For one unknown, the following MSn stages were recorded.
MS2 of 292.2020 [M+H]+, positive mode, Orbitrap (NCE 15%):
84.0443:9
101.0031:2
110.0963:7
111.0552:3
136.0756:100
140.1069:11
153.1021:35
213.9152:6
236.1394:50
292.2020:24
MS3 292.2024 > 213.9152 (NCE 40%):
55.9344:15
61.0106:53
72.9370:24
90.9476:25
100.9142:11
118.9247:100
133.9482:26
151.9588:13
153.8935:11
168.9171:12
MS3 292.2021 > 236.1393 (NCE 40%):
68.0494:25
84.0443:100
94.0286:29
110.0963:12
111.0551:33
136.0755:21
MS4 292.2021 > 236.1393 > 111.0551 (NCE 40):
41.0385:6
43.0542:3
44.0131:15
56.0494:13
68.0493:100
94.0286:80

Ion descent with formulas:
C16H26N3O2+ -(C4H8)-> C12H18N3O2+ -(C7H11NO)-> C5H7N2O+
Anyone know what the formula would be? C16H25N3O2
What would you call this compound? N-(1-tert-butyl-5-oxopyrrolidin-3-yl)-1-(propan-2-yl)-1H-pyrrole-2-carboxamide
Candidate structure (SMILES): CC(C)n1cccc1C(=O)NC1CC(=O)N(C(C)(C)C)C1
